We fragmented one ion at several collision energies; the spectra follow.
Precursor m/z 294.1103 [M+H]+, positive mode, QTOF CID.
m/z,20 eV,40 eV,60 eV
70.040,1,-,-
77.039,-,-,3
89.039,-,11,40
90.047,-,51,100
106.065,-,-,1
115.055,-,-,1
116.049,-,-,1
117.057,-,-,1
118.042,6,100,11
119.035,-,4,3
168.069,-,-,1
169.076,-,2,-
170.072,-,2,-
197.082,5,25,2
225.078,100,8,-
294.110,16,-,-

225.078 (C12H9N4O+) rules the low-energy spectrum, and 90.047 (C7H6+) rules the high-energy one.
1. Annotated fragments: 225.078 C12H9N4O+; 197.082 C11H9N4+; 90.047 C7H6+; 89.039 C7H5+
2. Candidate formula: C14H11N7O
3. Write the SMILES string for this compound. c1cc(Cn2cncn2)ccc1C(=O)n1ncc(C#N)c1N
4. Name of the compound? 5-amino-1-{4-[(1H-1,2,4-triazol-1-yl)methyl]benzoyl}-1H-pyrazole-4-carbonitrile
